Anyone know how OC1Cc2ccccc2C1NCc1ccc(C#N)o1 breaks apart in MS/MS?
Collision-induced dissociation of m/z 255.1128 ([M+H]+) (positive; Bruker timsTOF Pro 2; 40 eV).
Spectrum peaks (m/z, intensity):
133.066 100
105.071 71
115.055 23
79.055 21
103.055 16
91.055 14
106.030 12
77.039 8
78.035 4
